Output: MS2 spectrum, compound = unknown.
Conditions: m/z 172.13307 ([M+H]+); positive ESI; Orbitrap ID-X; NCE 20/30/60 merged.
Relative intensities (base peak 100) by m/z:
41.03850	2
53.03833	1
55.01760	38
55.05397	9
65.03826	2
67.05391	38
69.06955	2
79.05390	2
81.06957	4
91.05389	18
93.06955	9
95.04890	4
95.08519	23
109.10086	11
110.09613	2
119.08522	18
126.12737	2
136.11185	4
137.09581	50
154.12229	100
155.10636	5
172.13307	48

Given [M+H]+, one obtains M = 172.13307 - 1.0073 = 171.1258 Da.
Formula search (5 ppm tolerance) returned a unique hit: C9H17NO2 [-0.8 ppm; RDBE 2].
Fragments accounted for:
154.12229 C9H16NO+, loss of water (H2O)
137.09581 C9H13O+, loss of H5NO
119.08522 C9H11+, loss of H7NO2
109.10086 C8H13+, loss of CH5NO2
95.08519 C7H11+, loss of C2H7NO2
67.05391 C5H7+, loss of C4H11NO2
55.01760 C3H3O+, loss of C6H15NO
Putative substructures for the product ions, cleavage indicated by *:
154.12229 *C(=O)CC1(CN)CCCCC1
137.09581 *CC1(CC(*)=O)CCCCC1
109.10086 *CC1(C*)CCCCC1
67.05391 *CCCCC*
Taken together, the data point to gabapentin (C9H17NO2; NCC1(CC(=O)O)CCCCC1).
